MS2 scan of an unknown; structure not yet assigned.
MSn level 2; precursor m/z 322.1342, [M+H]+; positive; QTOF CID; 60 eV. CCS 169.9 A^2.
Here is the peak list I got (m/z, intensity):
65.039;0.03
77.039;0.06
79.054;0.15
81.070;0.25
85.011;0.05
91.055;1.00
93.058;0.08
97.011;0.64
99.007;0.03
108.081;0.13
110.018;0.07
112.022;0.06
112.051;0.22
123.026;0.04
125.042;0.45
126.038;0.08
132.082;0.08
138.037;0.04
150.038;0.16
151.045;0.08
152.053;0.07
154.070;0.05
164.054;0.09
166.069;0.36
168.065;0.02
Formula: C14H19N5O2S
Groups: amide; thiazole
Smiles: Cc1nc2c(s1)CCCC2CNC(=O)Cn1ncn(C)c1=O
